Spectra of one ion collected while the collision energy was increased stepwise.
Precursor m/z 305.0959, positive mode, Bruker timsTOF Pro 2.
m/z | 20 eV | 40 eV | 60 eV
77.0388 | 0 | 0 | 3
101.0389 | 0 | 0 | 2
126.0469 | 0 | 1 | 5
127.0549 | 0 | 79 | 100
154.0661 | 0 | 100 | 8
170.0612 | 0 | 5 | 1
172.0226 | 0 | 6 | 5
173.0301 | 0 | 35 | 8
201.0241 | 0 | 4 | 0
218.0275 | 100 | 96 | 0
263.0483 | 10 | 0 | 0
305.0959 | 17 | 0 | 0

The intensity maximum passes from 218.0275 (C11H8NO2S+) at low energy to 127.0549 (C10H7+) at high energy.
- Fragmented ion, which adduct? [M+H]+
- Main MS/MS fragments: 263.0483 C12H11N2O3S+; 218.0275 C11H8NO2S+; 173.0301 C10H7NS+; 154.0661 C11H8N+; 127.0549 C10H7+
- Chemical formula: C15H16N2O3S
- SMILES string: CC(C)NC(=O)CN1c2cccc3cccc(c23)S1(=O)=O
